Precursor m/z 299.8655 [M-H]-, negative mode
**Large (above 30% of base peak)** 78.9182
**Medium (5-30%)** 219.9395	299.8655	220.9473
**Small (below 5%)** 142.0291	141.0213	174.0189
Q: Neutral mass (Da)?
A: 300.8738
Q: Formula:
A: C9H5Br2NO
Q: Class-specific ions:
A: 78.9182 = bromide
Q: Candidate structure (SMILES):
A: O=Cc1c[nH]c2cc(Br)c(Br)cc12
Q: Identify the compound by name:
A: 5,6-Dibromo-1H-indole-3-carbaldehyde
Q: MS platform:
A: Orbitrap ID-X
Q: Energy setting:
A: 60% (normalized)
